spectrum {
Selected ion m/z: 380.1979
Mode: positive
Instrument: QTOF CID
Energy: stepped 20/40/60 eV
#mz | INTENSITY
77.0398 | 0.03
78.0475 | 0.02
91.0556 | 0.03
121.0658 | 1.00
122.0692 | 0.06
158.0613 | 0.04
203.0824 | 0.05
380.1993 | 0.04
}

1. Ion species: [M+H]+
2. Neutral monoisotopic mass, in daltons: 379.1896
3. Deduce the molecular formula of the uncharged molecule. C22H25N3O3
4. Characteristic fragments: 121.0658 = methoxybenzyl; 91.0556 = benzyl/tropylium; 77.0398 = phenyl
5. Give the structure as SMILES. COc1ccc(CN(C(=O)c2ccc3c(c2)CCC(N)C(=O)N3)C2CC2)cc1
